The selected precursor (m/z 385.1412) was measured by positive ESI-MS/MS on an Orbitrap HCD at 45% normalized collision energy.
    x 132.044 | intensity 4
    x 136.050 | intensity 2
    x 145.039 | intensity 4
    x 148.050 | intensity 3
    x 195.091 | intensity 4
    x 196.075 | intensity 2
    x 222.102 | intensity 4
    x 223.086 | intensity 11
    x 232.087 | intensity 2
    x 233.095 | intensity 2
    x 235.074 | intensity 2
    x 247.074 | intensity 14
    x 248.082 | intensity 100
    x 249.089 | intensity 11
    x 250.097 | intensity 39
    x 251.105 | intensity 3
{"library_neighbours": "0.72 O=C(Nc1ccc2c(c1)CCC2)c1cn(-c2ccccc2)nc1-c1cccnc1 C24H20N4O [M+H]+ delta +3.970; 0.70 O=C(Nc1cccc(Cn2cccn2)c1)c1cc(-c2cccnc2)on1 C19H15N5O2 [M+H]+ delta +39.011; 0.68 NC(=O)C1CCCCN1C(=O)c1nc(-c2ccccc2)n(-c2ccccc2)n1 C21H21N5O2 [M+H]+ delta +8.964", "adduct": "[M+H]+", "formula": "C21H16N6O2", "fragments": "250.097 C15H12N3O+, 248.082 C15H10N3O+, 222.102 C14H12N3+, 148.050 C7H6N3O+, 145.039 C8H5N2O+, 132.044 C8H6NO+", "rdbe": "17", "groups": "amide, benzene ring, pyridine, imidazole", "smiles": "n1cc2ccc(C(=O)Nc3cccc(Cn4nc5ccccn5c4=O)c3)cn2c1"}
